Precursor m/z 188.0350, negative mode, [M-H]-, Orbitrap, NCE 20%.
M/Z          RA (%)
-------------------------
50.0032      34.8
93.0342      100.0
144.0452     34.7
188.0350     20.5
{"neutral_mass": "189.0426", "formula": "C10H7NO3", "precursor_ion": "C10H6NO3-", "fragments": "144.0452 C9H6NO-; 93.0342 C6H5O-; 50.0032 C3N-", "smiles": "N#CC(=Cc1ccc(O)cc1)C(=O)O", "name": "alpha-cyano-4-hydroxycinnamic acid"}
